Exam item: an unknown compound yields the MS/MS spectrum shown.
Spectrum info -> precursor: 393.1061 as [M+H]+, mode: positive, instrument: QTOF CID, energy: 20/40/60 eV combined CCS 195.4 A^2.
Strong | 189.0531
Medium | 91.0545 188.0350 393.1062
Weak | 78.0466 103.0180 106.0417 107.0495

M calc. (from [M+H]+): 393.1061 - 1.0073 = 392.0988 Da
187 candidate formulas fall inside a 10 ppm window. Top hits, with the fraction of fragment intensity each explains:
C11H18Cl2N10O2 -0.8 ppm, 100%
C19H15F3N2O4 +1.1 ppm, 100%
C17H12N8O4 +1.7 ppm, 100%
C19H15F3N2O4 and C17H12N8O4 tie on the fragments. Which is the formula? C19H15F3N2O4 (+1.1 ppm, RDBE 12).
Breaking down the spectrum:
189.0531 C9H8F3O+, loss of C10H8N2O3
107.0495 C7H7O+, loss of C12H9F3N2O3
91.0545 C7H7+, loss of C12H9F3N2O4; benzyl/tropylium
78.0466 C6H6+, loss of C13H10F3N2O4
Q: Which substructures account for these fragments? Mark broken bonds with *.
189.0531 *Cc1cccc(OCC(F)(F)F)c1
91.0545 *Cc1cccc(*)c1
78.0466 *c1cccc(*)c1
Taken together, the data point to 2-methyl-1,3-dioxo-N-{[3-(2,2,2-trifluoroethoxy)phenyl]methyl}-2,3-dihydro-1H-isoindole-5-carboxamide (C19H15F3N2O4; CN1C(=O)c2ccc(C(=O)NCc3cccc(OCC(F)(F)F)c3)cc2C1=O).
